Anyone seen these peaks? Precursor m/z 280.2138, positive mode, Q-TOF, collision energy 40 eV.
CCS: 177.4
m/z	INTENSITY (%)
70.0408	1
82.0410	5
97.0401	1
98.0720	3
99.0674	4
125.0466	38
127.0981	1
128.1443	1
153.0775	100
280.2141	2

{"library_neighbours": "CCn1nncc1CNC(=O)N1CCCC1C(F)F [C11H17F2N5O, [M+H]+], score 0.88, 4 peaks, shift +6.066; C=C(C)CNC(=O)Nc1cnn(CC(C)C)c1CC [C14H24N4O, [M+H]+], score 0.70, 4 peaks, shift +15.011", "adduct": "[M+H]+", "neutral_mass": "279.2059", "candidate_formulas": "C11H26FN5O2 (-1.9 ppm), C14H25N5O (+2.2 ppm), C13H30ClN3O (-4.4 ppm), C13H29NO5 (+7.0 ppm), C11H29N5OS (-9.9 ppm); 6 CHNOPSFCl formulas within 10 ppm", "formula": "C14H25N5O", "precursor_ion": "C14H26N5O+", "fragments": "153.0775 C6H9N4O+; 125.0466 C4H5N4O+; 99.0674 C3H7N4+; 98.0720 C4H8N3+; 82.0410 C3H4N3+", "smiles": "CCn1nncc1CNC(=O)NC1CC1CC(C)(C)C"}
